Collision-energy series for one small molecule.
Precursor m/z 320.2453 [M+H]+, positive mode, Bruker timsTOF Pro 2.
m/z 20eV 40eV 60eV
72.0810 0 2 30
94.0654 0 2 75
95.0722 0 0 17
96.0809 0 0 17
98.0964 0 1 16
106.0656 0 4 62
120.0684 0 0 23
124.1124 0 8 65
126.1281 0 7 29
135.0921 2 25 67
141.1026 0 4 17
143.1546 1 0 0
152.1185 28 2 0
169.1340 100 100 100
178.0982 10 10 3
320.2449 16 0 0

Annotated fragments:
178.0982 C9H12N3O+; 169.1340 C9H17N2O+; 152.1185 C8H14N3+; 141.1026 C7H13N2O+; 135.0921 C8H11N2+; 126.1281 C8H16N+; 124.1124 C8H14N+; 120.0684 C7H8N2+
What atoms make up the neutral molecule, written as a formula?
C17H29N5O
What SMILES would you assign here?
CCN1CCCC(CNC(=O)NCc2cccc(N(C)C)n2)C1
